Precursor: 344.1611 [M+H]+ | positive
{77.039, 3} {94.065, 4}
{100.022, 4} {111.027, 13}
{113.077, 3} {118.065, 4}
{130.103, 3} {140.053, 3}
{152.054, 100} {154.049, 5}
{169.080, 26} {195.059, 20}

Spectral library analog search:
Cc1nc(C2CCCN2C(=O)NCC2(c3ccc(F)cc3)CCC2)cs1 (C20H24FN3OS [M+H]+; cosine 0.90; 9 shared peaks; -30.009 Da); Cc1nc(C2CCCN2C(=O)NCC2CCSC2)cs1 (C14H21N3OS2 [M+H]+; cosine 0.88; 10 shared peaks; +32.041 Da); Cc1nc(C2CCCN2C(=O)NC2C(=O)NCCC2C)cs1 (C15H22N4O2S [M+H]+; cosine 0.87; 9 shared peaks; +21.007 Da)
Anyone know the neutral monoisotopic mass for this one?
343.1530
Candidate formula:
C16H23F2N3OS
Precursor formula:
C16H24F2N3OS+
Best-matching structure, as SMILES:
Cc1nc(C2CCCN2C(=O)NCC2CCC(F)(F)CC2)cs1
Which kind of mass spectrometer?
Bruker timsTOF Pro 2
Which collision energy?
40 eV
CCS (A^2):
181.9
